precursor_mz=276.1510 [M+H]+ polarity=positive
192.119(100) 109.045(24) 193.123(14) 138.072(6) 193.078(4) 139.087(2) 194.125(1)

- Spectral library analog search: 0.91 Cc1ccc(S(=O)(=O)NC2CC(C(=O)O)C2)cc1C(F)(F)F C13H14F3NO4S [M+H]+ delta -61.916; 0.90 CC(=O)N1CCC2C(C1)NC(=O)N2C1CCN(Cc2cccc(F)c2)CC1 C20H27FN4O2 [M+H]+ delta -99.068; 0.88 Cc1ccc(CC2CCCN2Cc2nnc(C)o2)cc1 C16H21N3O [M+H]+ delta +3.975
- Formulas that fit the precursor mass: C7H20ClF2N7 (+0.2 ppm), C15H18FN3O (+1.2 ppm), C17H22ClN (-1.3 ppm), C12H19F2N3O2 (-2.9 ppm); 12 CHNOPSFCl formulas within 10 ppm
- Based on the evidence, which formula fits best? C15H18FN3O
- What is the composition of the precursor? C15H19FN3O+
- Give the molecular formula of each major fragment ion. 192.119 C12H15FN+, 138.072 C8H9FN+, 109.045 C7H6F+
- Motif-indicating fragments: 109.045 = fluorobenzyl
- Functional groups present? tertiary amine, benzene ring, aryl fluoride
- Assigned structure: Cc1nnc(CN(Cc2ccc(F)cc2)CC2CC2)o1
- Identified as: (cyclopropylmethyl)[(4-fluorophenyl)methyl][(5-methyl-1,3,4-oxadiazol-2-yl)methyl]amine
- Instrument: Bruker timsTOF Pro 2
- Energy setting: 20 eV
- Collision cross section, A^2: 162.8
